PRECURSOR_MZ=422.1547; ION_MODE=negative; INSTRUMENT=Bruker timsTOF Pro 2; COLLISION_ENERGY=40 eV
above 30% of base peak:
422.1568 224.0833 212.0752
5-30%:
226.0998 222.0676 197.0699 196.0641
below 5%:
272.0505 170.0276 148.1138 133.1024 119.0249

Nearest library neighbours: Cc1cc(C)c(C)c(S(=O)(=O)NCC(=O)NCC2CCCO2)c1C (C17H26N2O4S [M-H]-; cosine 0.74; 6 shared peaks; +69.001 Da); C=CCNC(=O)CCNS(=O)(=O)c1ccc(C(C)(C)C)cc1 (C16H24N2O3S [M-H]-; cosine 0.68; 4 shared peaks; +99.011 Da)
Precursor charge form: [M-H]-
Elemental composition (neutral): C23H25N3O3S
Fragment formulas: 226.0998 C13H12N3O-, 224.0833 C13H10N3O-, 212.0752 C10H14NO2S-
To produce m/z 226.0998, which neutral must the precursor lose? C10H12O2S
SMILES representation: Cc1cc(C)c(C)c(S(=O)(=O)NCc2ccc(C(=O)Nc3cccnc3)cc2)c1C
